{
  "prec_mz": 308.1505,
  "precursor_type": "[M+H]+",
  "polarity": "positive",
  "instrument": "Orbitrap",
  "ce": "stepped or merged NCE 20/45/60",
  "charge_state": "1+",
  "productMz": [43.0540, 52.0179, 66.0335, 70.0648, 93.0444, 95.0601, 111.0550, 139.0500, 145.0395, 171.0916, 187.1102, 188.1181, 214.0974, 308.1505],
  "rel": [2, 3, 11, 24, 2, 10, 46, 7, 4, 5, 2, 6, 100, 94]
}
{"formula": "C17H17N5O", "smiles": "Cc1cnc(C(=O)Nc2cccc(-c3nc(C)c(C)[nH]3)c2)cn1"}
